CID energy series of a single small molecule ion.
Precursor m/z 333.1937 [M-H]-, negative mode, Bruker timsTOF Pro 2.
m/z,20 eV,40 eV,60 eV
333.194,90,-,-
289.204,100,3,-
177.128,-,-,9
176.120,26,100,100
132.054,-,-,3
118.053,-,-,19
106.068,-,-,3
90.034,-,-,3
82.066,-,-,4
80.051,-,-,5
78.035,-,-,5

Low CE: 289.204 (C16H25N4O-) most intense. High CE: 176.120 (C10H14N3-) most intense.
{"fragments": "289.204 C16H25N4O-; 176.120 C10H14N3-", "formula": "C17H26N4O3", "smiles": "CC(C)CC(NC(=O)c1ccnc(N2CCN(C)CC2)c1)C(=O)O"}
